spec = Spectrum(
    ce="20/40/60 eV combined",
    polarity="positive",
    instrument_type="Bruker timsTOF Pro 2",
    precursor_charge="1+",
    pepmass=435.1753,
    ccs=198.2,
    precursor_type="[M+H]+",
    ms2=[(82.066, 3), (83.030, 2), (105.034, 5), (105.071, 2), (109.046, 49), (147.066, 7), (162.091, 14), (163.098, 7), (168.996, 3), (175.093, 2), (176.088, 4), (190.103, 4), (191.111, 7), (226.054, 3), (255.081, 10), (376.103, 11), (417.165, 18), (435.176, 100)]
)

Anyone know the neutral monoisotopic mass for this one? 434.1676. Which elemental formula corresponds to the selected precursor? C22H28FN2O4S+. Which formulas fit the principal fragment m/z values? 417.165 C22H26FN2O3S+, 376.103 C19H19FNO4S+, 190.103 C12H13FN+, 176.088 C11H11FN+, 168.996 C7H5O3S+, 162.091 C10H12NO+, 109.046 C7H6F+. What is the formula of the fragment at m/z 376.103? C19H19FNO4S+. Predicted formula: C22H27FN2O4S. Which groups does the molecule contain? amide, alcohol, sulfonamide, benzene ring, pyrrolidine, aryl fluoride. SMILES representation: CCN(C)C(=O)c1cccc(S(=O)(=O)N2CCC(CO)(Cc3ccc(F)cc3)C2)c1.
